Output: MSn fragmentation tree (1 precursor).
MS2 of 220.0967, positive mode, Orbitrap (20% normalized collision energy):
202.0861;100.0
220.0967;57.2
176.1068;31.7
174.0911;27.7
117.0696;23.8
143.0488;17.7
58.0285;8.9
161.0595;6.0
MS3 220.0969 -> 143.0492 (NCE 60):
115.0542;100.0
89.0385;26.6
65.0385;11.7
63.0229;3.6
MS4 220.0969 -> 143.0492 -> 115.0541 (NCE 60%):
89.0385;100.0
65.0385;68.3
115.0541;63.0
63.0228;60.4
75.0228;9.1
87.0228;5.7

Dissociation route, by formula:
C12H14NO3+ -(C2H7NO2)-> C10H7O+ -(CO)-> C9H7+
- Precursor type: [M+H]+
- Composition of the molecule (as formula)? C12H13NO3
- Name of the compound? 1-methyl-5-oxo-2-phenylpyrrolidine-3-carboxylic acid
- What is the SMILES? CN1C(=O)CC(C(=O)O)C1c1ccccc1
